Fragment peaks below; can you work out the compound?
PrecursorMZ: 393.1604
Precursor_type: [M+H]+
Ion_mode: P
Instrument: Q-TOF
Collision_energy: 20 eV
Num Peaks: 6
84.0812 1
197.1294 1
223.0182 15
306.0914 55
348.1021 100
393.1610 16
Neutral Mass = 392.1518
Fragments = 348.1021 C16H18N3O4S+; 306.0914 C14H16N3O3S+
Formula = C18H24N4O4S
Rdbe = 9
Groups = amide; pyridine; piperidine; imidazole
Smiles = C(C(=O)NCC)C1CCCCN1C(=O)c1nc(S(C)(=O)=O)n2ccccc12
Name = N-ethyl-2-(1-{3-methanesulfonylimidazo[1,5-a]pyridine-1-carbonyl}piperidin-2-yl)acetamide
